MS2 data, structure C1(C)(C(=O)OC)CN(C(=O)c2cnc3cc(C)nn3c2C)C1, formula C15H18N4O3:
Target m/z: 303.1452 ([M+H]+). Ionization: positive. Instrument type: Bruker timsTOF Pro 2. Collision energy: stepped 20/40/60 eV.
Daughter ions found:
strong (>30%): 130.0867 [C6H12NO2+] 146.0717 [C8H8N3+] 174.0666 [C9H8N3O+] 303.1452 [C15H19N4O3+]
medium (5-30%): 78.0345 [C5H4N+] 105.0454 119.0607
weak (<5%): 69.0344 [C4H5O+] 70.0659 [C4H8N+] 92.0501 108.0560 110.0716 131.0482 176.0823 [C9H10N3O+]
